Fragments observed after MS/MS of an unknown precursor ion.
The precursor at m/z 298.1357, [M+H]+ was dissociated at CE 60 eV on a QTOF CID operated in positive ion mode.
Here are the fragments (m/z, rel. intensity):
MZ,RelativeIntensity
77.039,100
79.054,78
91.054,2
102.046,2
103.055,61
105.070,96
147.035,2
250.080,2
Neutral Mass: 297.1277
Precursor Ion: C17H17FN3O+
Diagnostic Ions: 77.039 = phenyl
Formula: C17H16FN3O
Rdbe: 11
Smiles: COCc1cccc(CNc2ncnc3ccc(F)cc23)c1
